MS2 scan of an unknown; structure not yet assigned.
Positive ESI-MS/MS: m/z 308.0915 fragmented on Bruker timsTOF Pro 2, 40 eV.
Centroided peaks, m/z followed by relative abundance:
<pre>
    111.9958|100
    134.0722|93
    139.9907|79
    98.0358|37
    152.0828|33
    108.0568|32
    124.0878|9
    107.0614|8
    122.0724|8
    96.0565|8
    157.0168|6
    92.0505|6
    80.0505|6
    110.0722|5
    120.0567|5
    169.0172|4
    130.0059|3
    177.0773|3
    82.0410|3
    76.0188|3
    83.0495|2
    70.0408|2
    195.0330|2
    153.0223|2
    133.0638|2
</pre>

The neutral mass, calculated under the [M+H]+ assumption, is 308.0915 - 1.0073 = 307.0842 Da.
Elemental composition C13H14ClN5O2 (+2.0 ppm, RDBE 9), picked from 57 formulas within 10 ppm.
The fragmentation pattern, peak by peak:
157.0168 C6H6ClN2O+, loss of C7H9N3O
139.9907 C6H3ClNO+, loss of C7H12N4O
124.0878 C6H10N3+, loss of C7H5ClN2O2
111.9958 C5H3ClN+, loss of C8H12N4O2
98.0358 C3H4N3O+, loss of C10H11ClN2O
96.0565 C4H6N3+, loss of C9H9ClN2O2
92.0505 C6H6N+, loss of C7H9ClN4O2
What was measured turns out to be c1(C2CCC(CNC(=O)c3ncccc3Cl)O2)ncn[nH]1, i.e. C13H14ClN5O2.
